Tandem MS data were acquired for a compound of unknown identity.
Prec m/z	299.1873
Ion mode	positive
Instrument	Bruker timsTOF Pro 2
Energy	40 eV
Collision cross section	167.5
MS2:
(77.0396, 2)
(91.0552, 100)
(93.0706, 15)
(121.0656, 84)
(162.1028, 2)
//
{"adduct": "[M+H]+", "formula": "C17H22N4O", "smiles": "COc1ccccc1CN1CCC(Nc2cccnn2)CC1"}
